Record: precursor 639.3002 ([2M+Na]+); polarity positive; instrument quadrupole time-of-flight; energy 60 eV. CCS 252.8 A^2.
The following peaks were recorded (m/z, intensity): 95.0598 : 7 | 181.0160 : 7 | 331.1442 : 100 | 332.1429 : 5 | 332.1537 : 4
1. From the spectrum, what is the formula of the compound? C16H24N2O2S
2. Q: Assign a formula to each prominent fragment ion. 95.0598 C5H7N2+
3. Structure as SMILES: CCC(NC(=O)NC1CCCC2OCCC12)c1cccs1
4. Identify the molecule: 3-(octahydro-1-benzofuran-4-yl)-1-[1-(thiophen-2-yl)propyl]urea
